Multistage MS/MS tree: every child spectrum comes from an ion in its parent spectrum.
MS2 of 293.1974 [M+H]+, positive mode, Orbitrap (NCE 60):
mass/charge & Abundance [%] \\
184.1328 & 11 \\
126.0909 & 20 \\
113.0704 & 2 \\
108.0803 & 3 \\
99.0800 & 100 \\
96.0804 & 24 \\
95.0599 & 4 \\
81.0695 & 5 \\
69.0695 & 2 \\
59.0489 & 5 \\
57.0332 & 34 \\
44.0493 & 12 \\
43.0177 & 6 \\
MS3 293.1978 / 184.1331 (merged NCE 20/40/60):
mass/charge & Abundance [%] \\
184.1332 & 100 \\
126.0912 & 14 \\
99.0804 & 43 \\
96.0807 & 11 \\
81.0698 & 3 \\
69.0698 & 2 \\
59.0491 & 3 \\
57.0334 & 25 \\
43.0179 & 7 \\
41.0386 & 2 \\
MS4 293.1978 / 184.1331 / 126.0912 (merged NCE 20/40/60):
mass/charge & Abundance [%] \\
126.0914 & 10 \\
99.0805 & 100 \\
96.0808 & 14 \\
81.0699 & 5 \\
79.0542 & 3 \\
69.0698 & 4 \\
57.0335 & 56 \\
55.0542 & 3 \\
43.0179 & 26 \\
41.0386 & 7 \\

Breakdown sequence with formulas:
C15H25N4O2+, minus C5H7N3 gives C10H18NO2+, minus C3H6O gives C7H12NO+
Question: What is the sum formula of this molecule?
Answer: C15H24N4O2
Question: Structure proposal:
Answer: CC(Cn1cc(C2CC2)nn1)NC(=O)C1(C)CCCOC1
